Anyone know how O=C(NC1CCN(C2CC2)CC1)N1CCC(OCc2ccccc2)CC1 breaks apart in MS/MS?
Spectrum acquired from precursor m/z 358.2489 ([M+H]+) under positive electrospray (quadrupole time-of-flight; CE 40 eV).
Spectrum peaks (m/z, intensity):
[167.1187=1.00;91.0549=0.45;124.1128=0.45;122.0971=0.07;84.0816=0.06;174.1287=0.05;96.0814=0.04;192.1395=0.04]
CCS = 192.7
